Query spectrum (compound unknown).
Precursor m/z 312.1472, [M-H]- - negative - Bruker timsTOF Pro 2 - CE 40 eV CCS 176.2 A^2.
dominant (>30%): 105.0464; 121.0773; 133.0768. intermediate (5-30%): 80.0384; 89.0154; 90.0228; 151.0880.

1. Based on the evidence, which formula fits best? C16H19N5O2
2. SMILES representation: C(=O)(NCC1CCCOC1c1ccn[nH]1)c1ccc(C#N)n1C
